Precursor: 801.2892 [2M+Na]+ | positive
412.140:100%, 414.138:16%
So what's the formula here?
C20H24ClN3O3
Which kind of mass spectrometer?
Bruker timsTOF Pro 2
CE:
stepped 20/40/60 eV
CCS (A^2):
271.5
